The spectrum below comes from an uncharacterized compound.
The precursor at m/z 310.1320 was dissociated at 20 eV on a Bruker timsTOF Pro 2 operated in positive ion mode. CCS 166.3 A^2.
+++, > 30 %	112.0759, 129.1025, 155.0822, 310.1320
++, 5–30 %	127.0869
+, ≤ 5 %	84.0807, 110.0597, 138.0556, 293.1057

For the [M+H]+ case the neutral comes to 310.1320 - 1.0073 = 309.1247 Da.
Q: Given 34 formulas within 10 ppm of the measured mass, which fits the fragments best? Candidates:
C10H17F2N5O4 -0.4 ppm, 99%
C15H20ClN3O2 +1.0 ppm, 99%
C14H20N3O3P +1.6 ppm, 99%
C13H16FN5O3 +3.3 ppm, 99%
C16H15N5O2 +7.0 ppm, 98%
The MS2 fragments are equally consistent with C15H20ClN3O2 and with C10H17F2N5O4; C15H20ClN3O2 is the formula (+1.0 ppm, RDBE 7).
Key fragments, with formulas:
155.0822 C7H11N2O2+, loss of C8H10ClN
129.1025 C6H13N2O+, loss of C9H8ClNO
127.0869 C6H11N2O+, loss of C9H10ClNO
112.0759 C6H10NO+, loss of C9H11ClN2O
84.0807 C5H10N+, loss of C10H11ClN2O2; tetrahydropyridinium (piperidine type)
The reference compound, NC(=O)C1CCN(C(=O)NCCc2ccccc2Cl)CC1, has the formula C15H20ClN3O2.
